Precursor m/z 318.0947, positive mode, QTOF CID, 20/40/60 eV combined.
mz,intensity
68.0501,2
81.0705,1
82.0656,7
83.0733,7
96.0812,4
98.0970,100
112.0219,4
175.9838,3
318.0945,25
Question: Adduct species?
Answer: [M+H]+
Question: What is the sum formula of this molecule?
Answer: C12H19N3O3S2
Question: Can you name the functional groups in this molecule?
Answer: amide, secondary amine, sulfonamide, pyrrolidine, thiophene
Question: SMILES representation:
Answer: CC1(C)CCNC1C(=O)NCc1ccc(S(N)(=O)=O)s1
